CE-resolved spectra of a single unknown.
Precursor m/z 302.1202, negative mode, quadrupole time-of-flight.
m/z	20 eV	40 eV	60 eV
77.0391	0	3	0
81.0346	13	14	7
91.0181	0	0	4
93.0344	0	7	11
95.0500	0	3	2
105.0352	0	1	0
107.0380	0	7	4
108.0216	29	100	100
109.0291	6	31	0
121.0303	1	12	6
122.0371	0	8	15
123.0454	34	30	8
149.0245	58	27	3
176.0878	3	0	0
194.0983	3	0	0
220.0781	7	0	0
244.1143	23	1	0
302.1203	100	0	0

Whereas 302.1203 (C17H17FNO3-) is the most intense fragment under gentle conditions, 108.0216 (C6H4O2-) prevails under harsh ones.
1. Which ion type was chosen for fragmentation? [M-H]-
2. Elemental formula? C17H18FNO3
3. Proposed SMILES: O=C(COc1ccccc1O)NCCCc1cccc(F)c1
4. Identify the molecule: N-[3-(3-fluorophenyl)propyl]-2-(2-hydroxyphenoxy)acetamide
